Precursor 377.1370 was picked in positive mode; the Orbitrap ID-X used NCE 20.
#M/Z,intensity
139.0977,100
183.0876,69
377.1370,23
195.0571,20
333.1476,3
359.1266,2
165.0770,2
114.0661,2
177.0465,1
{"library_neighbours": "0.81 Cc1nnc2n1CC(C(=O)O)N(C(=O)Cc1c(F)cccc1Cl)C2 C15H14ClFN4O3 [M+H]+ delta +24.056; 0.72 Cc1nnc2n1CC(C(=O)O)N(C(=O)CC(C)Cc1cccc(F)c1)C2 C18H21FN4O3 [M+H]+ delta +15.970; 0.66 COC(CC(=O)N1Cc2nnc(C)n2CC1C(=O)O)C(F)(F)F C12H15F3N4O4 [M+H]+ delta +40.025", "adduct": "[M+H]+", "candidate_formulas": "C18H21ClN4O3 (-1.3 ppm), C10H23Cl2FN8O2 (-2.1 ppm), C11H18ClFN10O2 (+2.8 ppm); 65 CHNOPSFCl formulas within 5 ppm", "formula": "C18H21ClN4O3", "smiles": "Cc1nnc2n1CC(C(=O)O)N(C(=O)CC(C)Cc1ccc(Cl)cc1)C2"}
